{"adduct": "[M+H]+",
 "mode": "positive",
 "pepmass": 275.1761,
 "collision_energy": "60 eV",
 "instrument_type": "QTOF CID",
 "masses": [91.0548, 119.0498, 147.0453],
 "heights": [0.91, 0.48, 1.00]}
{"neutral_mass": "274.1681", "precursor_ion": "C16H23N2O2+", "fragments": "147.0453 C9H7O2+, 119.0498 C8H7O+, 91.0548 C7H7+", "diagnostic_ions": "91.0548 = benzyl/tropylium", "formula": "C16H22N2O2", "groups": "amide; secondary amine; benzene ring; piperidine", "smiles": "CNCC1CCCN(C(=O)c2ccc3c(c2)CCO3)C1"}
